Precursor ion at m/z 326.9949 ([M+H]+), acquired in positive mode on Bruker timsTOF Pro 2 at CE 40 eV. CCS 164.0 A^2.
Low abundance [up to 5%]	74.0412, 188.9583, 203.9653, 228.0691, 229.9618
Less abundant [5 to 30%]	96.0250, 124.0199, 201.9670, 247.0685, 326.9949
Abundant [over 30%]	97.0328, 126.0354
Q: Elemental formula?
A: C13H9BrF2N2O
Q: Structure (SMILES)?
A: CN(C(=O)c1cncc(F)c1)c1ccc(Br)cc1F
